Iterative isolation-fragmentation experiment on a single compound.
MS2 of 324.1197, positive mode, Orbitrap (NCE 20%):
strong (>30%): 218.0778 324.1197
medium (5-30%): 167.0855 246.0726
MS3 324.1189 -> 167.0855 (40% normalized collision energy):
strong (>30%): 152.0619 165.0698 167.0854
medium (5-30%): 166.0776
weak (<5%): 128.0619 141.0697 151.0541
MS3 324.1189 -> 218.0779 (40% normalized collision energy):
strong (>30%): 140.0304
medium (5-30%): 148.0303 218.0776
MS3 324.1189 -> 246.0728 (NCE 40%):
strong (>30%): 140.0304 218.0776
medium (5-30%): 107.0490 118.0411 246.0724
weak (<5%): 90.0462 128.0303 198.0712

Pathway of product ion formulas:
C20H16F2NO+ -(C7H5F2NO)-> C13H11+
C20H16F2NO+ -(C7H6O)-> C13H10F2N+
C20H16F2NO+ -(C6H6)-> C14H10F2NO+
{"adduct": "[M+H]+", "formula": "C20H15F2NO", "smiles": "O=C(Nc1c(F)cccc1F)C(c1ccccc1)c1ccccc1"}
